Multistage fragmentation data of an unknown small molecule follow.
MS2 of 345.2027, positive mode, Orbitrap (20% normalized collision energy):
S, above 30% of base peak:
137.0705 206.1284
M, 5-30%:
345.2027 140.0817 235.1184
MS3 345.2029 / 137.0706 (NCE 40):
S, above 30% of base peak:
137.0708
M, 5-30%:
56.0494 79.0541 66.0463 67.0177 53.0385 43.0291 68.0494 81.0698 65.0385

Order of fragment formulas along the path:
C17H25N6O2+, minus C10H16N4O gives C7H9N2O+
1. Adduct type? [M+H]+
2. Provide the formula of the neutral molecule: C17H24N6O2
3. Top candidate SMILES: Cc1nn(C)c(C)c1C(=O)N1CCC(Oc2ccc(N(C)C)nn2)C1
